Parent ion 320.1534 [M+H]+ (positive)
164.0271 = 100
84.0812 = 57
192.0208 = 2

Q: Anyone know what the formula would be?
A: C17H22ClN3O
Q: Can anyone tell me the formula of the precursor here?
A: C17H23ClN3O+
Q: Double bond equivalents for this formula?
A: 8
Q: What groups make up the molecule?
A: amide, tertiary amine, benzene ring, indole, pyrrolidine, aryl chloride
Q: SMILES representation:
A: CN(C)C1(C)CCN(C(=O)Cc2c[nH]c3cc(Cl)ccc23)C1
Q: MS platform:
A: Bruker timsTOF Pro 2
Q: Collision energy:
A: 40 eV
Q: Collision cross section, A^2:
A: 167.2
